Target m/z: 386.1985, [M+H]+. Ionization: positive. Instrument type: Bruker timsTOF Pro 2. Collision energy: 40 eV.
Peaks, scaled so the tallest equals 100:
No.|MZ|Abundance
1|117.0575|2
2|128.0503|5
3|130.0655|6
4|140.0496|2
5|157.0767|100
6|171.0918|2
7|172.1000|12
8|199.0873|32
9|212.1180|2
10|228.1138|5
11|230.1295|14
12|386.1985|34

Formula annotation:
C23H23N5O
SMILES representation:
c1c(C)nn(-c2ccc(C(=O)N(C)Cc3cnn(-c4ccccc4)c3)cc2)c1C
